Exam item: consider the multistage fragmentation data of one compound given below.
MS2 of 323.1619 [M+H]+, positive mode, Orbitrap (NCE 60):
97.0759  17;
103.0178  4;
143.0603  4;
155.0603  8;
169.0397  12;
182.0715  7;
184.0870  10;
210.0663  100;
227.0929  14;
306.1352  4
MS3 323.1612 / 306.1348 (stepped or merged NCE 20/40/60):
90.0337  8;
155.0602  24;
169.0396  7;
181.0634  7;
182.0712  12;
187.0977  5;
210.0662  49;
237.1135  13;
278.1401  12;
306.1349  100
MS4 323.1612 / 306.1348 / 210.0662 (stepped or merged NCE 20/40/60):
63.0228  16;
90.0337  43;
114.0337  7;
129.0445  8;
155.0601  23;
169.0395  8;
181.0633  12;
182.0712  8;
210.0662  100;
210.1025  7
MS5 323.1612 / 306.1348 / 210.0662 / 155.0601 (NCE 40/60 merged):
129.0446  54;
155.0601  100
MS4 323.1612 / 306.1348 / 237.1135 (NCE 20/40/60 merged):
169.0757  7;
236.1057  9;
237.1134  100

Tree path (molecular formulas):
C17H19N6O+, minus H3N gives C17H16N5O+, minus C5H8N2 gives C12H8N3O+, minus C2HNO gives C10H7N2+
{"formula": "C17H18N6O", "smiles": "Cc1cc(Nc2ccc(C(N)=O)cc2)nc(-n2nc(C)cc2C)n1"}
